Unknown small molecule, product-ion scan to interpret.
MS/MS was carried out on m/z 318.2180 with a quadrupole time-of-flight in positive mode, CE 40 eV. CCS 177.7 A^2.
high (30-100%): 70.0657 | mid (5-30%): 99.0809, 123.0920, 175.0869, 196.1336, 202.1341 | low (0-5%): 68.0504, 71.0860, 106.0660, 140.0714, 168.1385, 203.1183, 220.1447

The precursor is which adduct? [M+H]+. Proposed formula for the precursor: C18H28N3O2+. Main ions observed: 196.1336 C11H18NO2+, 123.0920 C7H11N2+, 70.0657 C4H8N+. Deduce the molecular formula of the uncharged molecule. C18H27N3O2. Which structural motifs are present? amide; pyridine; pyrrolidine. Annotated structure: O=C(CC(C)(C)C)N1CCCC1C(=O)Nc1ncccc1CC.
